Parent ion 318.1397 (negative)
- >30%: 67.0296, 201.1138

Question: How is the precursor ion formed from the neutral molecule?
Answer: [M-H]-
Question: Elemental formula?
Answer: C15H21N5OS
Question: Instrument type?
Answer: Orbitrap ID-X
Question: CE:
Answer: 45% (normalized)
